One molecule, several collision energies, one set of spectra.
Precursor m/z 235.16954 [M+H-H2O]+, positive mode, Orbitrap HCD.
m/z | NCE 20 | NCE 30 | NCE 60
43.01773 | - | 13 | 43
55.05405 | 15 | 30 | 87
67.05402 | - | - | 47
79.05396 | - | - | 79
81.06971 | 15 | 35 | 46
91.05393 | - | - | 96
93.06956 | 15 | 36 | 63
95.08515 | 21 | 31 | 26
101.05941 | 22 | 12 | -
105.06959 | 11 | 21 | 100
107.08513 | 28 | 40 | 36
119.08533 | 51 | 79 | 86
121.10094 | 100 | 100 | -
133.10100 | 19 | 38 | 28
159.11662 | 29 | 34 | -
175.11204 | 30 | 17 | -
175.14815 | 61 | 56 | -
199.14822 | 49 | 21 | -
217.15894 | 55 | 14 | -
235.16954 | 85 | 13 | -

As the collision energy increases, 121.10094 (C9H13+) gives way to 105.06959 (C8H9+) as the dominant ion.
- Label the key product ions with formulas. 217.15894 C15H21O+; 175.14815 C13H19+; 175.11204 C12H15O+; 159.11662 C12H15+; 133.10100 C10H13+; 121.10094 C9H13+; 119.08533 C9H11+; 107.08513 C8H11+
- What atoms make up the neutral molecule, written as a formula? C15H24O3
- Predicted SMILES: C=C(C=CC(CCC(=O)O)C(C)C)CCC(C)=O
